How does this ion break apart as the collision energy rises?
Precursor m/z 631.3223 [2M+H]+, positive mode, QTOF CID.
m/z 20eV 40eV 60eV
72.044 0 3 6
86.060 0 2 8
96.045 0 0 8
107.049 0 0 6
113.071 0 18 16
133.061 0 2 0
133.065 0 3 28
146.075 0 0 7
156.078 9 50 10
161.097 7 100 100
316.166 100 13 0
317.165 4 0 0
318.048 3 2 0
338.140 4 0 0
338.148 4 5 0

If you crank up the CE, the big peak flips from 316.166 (C17H22N3O3+) to 161.097 (C11H13O+).
1. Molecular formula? C17H21N3O3
2. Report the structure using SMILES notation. COc1cccc(C2(NC(=O)Nc3c(C)noc3C)CCC2)c1
